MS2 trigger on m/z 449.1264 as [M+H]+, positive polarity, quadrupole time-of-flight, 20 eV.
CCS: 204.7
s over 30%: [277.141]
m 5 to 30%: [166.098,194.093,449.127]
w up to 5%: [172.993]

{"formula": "C20H22Cl2N6O2", "smiles": "CC(c1cc(Cl)ccc1Cl)n1nccc1NC(=O)Cn1nc2n(c1=O)CCCCC2"}
